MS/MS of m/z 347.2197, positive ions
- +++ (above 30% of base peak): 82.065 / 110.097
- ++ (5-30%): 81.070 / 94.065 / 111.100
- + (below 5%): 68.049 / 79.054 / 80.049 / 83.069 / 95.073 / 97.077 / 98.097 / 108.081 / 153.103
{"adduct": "[M+H]+", "formula": "C17H26N6O2", "smiles": "CNC(=O)Cc1noc(CN2CCCCC2Cn2nc(C)cc2C)n1", "instrument": "Bruker timsTOF Pro 2", "collision_energy": "60 eV", "ccs": "176.5"}
